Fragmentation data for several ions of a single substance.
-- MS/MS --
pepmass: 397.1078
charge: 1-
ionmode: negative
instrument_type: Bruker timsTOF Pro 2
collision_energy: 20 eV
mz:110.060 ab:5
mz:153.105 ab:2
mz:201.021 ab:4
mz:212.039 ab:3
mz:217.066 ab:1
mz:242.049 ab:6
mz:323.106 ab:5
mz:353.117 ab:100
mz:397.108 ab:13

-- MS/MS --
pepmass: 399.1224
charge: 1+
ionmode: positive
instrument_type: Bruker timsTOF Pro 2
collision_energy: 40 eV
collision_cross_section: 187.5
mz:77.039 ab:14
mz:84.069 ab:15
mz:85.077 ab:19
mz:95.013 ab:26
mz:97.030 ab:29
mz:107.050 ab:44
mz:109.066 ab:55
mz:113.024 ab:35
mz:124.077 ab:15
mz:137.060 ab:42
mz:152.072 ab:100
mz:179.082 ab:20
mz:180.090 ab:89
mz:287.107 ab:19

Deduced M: 398.1151 from 397.1078 as [M-H]-, 398.1151 from 399.1224 as [M+H]+.
Formula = C17H22N2O7S
Fragments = from the [M-H]- precursor, 353.117 C16H21N2O5S-, 323.106 C15H19N2O4S-, 242.049 C10H12NO4S-, 201.021 C8H9O4S-, 110.060 C6H8NO-
Smiles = COc1ccc(OC)c(S(=O)(=O)N2CCN(C(=O)C3(C(=O)O)CC3)CC2)c1
Name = 1-[4-(2,5-dimethoxybenzenesulfonyl)piperazine-1-carbonyl]cyclopropane-1-carboxylic acid
